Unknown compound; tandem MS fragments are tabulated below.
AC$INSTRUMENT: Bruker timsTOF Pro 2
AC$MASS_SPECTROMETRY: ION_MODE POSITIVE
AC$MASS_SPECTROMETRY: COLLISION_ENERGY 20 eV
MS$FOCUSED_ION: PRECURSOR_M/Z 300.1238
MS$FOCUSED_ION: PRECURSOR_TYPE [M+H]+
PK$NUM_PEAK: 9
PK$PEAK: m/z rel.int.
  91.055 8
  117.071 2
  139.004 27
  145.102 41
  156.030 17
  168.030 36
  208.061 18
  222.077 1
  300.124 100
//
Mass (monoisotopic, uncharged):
299.1158
Which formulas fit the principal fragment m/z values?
208.061 C10H10NO4+; 168.030 C7H6NO4+; 156.030 C6H6NO4+; 145.102 C11H13+; 139.004 C6H3O4+; 91.055 C7H7+
State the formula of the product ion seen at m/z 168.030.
C7H6NO4+
List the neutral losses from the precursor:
C7H8 (toluene) to 208.061
Class-specific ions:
91.055 = benzyl/tropylium
What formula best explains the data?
C17H17NO4
Q: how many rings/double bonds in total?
10
Substructure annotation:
carboxylic acid; amide; benzene ring; pyrrolidine; furan
Tentative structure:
O=C(O)c1ccc(C(=O)N2CCCC2Cc2ccccc2)o1
